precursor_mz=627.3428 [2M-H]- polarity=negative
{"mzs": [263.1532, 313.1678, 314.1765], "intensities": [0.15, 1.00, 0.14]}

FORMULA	C17H22N4O2
RDBE	9
SMILES	CC(C)c1ccc(C(=O)NCc2nnc(C3CCOC3)[nH]2)cc1
INSTRUMENT	Bruker timsTOF Pro 2
COLLISION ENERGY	40 eV
CCS	254.7
